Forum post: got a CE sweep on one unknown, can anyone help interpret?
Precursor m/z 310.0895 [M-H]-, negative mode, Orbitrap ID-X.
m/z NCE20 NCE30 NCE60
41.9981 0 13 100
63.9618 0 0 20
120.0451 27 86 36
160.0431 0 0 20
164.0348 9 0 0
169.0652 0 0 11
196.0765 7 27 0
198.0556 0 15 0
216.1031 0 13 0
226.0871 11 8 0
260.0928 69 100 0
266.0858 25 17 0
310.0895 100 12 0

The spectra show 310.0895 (C15H14F2NO4-) as the strongest signal at low energy, with 41.9981 (CNO-) taking its place at high energy.
FORMULA: C15H15F2NO4
SMILES: O=C(O)c1cccc(C(=O)NCC23OCCCC2C3(F)F)c1
